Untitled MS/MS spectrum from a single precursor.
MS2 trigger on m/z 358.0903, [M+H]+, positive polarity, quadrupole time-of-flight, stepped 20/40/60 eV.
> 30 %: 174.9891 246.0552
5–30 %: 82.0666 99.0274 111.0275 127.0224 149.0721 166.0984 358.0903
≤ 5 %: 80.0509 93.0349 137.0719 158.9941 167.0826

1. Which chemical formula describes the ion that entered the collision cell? C14H20N3O4S2+
2. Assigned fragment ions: 246.0552 C8H12N3O4S+, 174.9891 C6H7O2S2+, 149.0721 C8H9N2O+
3. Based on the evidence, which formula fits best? C14H19N3O4S2
4. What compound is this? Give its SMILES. Cc1noc(C2CCC(CNS(=O)(=O)c3cc(C)c(C)s3)O2)n1
5. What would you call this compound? 4,5-dimethyl-N-{[(2R,5S)-5-(3-methyl-1,2,4-oxadiazol-5-yl)oxolan-2-yl]methyl}thiophene-2-sulfonamide
